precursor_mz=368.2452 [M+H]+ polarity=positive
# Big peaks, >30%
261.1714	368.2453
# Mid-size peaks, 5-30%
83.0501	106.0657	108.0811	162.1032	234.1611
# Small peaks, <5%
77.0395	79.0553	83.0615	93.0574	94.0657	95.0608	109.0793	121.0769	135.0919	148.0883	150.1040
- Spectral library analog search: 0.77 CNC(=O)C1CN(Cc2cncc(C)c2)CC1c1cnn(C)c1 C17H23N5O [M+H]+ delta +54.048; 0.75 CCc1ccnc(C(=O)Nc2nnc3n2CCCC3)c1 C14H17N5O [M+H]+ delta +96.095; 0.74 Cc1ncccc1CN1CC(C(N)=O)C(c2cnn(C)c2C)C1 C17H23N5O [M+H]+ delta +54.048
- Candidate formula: C21H29N5O
- Rings/DBs: 10
- Molecular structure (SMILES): Cc1cncc(CN2CC(CNC(=O)C3(C)CC3)C(c3cncn3C)C2)c1
- Which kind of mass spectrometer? Bruker timsTOF Pro 2
- Collision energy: 20/40/60 eV combined
- CCS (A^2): 198.6
